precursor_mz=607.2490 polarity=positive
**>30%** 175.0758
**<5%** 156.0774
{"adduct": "[2M+H]+", "formula": "C15H17N3O4", "fragments": "175.0758 C11H11O2+, 156.0774 C6H10N3O2+", "smiles": "c1c(C(C)NC(=O)C2CNC(=O)N2)oc2c(OC)cccc12", "instrument": "Bruker timsTOF Pro 2", "collision_energy": "40 eV", "ccs": "221.5"}
